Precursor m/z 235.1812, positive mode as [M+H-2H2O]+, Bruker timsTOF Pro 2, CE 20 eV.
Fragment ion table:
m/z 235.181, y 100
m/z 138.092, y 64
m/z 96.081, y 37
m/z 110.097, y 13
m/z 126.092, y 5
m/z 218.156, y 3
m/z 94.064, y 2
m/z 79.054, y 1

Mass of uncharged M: 270.1943. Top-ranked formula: C14H26N2O3. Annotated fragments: 138.092 C8H12NO+; 126.092 C7H12NO+; 110.097 C7H12N+; 96.081 C6H10N+. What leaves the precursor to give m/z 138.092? C6H11N. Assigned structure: C1CCCCCN1C(C)C(=O)N(CCC)CC(=O)O.
